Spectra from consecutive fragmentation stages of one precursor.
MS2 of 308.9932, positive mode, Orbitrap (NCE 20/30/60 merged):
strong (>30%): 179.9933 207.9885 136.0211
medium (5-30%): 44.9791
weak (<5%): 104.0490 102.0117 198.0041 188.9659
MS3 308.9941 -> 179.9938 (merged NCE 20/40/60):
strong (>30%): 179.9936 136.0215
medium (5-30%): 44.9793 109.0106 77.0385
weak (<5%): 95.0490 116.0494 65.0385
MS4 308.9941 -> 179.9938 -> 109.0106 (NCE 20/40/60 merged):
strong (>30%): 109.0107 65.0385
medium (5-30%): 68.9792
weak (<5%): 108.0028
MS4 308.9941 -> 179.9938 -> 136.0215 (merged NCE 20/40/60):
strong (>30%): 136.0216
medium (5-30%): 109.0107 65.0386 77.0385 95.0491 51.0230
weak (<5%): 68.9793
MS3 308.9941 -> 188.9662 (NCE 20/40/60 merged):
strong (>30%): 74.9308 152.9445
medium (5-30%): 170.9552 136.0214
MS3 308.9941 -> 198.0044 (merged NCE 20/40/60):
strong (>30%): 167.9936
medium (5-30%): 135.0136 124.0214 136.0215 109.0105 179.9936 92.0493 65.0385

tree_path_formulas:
C11H9N4OS3+ -(C3H3N3OS)-> C8H6NS2+ -(CS)-> C7H6NS+
ADDUCT: [M+H]+
FORMULA: C11H8N4OS3
SMILES: O=C(CSc1nc2ccccc2s1)Nc1nncs1
